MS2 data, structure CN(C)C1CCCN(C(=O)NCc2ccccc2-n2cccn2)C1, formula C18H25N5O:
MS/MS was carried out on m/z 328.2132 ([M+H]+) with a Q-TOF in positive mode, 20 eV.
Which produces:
129.139 100
84.081 26
200.083 10
328.214 10
157.077 5
